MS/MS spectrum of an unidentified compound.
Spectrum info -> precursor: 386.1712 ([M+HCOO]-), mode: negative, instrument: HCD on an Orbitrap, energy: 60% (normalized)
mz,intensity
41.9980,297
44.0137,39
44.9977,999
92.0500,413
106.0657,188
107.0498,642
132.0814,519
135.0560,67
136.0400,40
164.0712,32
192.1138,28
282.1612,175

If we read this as [M+HCOO]-, the neutral should be 386.1712 - 44.9982 = 341.1730 Da.
19 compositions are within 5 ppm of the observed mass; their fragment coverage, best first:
C13H24N7O2P +0.3 ppm, 100%
C14H24ClN7O -0.3 ppm, 100%
C17H25F2N3S -2.1 ppm, 100%
C19H23N3O3 -2.8 ppm, 100%
C17H22F3N3O +4.4 ppm, 100%
Result: C19H23N3O3 (-2.8 ppm, RDBE 10). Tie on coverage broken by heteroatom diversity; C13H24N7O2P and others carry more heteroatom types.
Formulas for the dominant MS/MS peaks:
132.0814 C9H10N-, loss of C11H14N2O5
107.0498 C7H7O-, loss of C13H17N3O4
106.0657 C7H8N-, loss of C13H16N2O5
92.0500 C6H6N-, loss of C14H18N2O5
41.9980 CNO-, loss of C19H24N2O4; cyanate
The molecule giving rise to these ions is Cc1cccc(OCC(=O)NCCCNC(=O)c2ccc(C)nc2)c1 (C19H23N3O3).
